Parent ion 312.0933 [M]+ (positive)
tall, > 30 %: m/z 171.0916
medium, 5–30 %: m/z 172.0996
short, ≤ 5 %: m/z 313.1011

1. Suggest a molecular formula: C17H16N2O2S
2. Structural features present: aniline nitrogen, benzene ring, indole
3. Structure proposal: Nc1cccc2c1c1c(n2S(=O)(=O)c2ccccc2)CCC1
4. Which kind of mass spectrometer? Orbitrap ID-X
5. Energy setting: NCE 30
